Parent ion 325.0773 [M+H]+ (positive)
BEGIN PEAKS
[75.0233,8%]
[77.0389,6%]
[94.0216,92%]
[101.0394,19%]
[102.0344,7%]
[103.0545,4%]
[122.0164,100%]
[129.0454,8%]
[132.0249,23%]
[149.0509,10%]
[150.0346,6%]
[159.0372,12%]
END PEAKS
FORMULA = C13H13FN4O3S
PRECURSOR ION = C13H14FN4O3S+
FRAGMENTS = 94.0216 C6H3F+, 77.0389 C6H5+, 75.0233 C6H3+
DIAGNOSTIC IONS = 77.0389 = phenyl
GROUPS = amide; sulfonamide; benzene ring; pyrazole; aryl fluoride
SMILES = C1CC1NS(=O)(=O)c1cc(C(=O)Nc2cn[nH]c2)ccc1F
INSTRUMENT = Bruker timsTOF Pro 2
COLLISION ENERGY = 60 eV
CCS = 188.8
